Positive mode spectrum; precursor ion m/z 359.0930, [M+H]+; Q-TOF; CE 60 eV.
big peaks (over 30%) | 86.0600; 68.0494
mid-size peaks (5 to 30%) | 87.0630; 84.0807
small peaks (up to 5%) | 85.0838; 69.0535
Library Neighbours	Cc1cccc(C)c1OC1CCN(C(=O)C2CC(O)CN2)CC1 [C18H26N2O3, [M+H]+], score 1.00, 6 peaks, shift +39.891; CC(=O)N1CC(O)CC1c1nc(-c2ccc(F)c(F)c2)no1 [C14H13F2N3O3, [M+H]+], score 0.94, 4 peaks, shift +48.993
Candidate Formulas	C15H12ClFN8 (-0.1 ppm), C16H20Cl2N2O3 (+1.7 ppm), C12H21ClF2N4S2 (-2.0 ppm), C23H18S2 (+2.0 ppm), C13H16F5N2O2P (-3.4 ppm); 128 CHNOPSFCl formulas within 10 ppm
Formula	C16H20Cl2N2O3
Precursor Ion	C16H21Cl2N2O3+
Groups	amide; alcohol; secondary amine; benzene ring; piperidine; pyrrolidine; aryl chloride
Smiles	O=C(C1CC(O)CN1)N1CCCC(Oc2ccc(Cl)c(Cl)c2)C1
Name	5-[3-(3,4-dichlorophenoxy)piperidine-1-carbonyl]pyrrolidin-3-ol
